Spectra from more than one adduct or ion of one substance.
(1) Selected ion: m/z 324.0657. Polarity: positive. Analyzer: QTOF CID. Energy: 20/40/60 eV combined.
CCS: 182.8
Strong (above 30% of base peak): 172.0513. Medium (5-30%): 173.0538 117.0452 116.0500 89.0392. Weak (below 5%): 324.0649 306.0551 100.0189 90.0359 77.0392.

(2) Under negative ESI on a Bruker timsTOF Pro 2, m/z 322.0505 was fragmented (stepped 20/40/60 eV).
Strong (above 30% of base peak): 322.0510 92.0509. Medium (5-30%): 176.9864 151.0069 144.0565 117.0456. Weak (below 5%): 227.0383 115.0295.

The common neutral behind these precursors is 323.0584 from 324.0657 as [M+H]+, 323.0578 from 322.0505 as [M-H]-.
1. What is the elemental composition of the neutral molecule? C16H10ClN5O
2. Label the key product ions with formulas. from the [M+H]+ precursor, 172.0513 C9H6N3O+, 117.0452 C7H5N2+, 77.0392 C6H5+
3. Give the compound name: N-(3-chloro-4-cyanophenyl)-2-phenyl-2H-1,2,3-triazole-4-carboxamide
4. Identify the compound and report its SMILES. N#Cc1ccc(NC(=O)c2cnn(-c3ccccc3)n2)cc1Cl
